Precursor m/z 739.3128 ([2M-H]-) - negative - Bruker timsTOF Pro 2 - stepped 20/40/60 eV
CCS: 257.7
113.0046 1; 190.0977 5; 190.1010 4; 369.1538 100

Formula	C20H20F2N4O
